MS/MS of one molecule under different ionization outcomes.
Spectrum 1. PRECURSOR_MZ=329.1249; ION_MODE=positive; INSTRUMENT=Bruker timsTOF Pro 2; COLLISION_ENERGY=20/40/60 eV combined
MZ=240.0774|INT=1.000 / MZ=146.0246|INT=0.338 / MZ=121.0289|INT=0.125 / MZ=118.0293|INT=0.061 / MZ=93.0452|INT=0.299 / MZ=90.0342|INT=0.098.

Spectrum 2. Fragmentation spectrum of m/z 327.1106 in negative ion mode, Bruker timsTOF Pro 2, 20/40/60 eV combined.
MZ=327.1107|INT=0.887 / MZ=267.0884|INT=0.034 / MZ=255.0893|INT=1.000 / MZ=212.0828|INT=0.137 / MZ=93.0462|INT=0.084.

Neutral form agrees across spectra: 328.1176 from 329.1249 as [M+H]+; 328.1179 from 327.1106 as [M-H]-.
Predicted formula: C16H16N4O4. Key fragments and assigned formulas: from the [M+H]+ precursor, 240.0774 C13H10N3O2+, 146.0246 C8H4NO2+, 118.0293 C7H4NO+, 93.0452 C5H5N2+, 90.0342 C6H4N+. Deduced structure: Cc1nccc(C(=O)Nc2ccc(C(=O)NCCC(=O)O)cc2)n1.
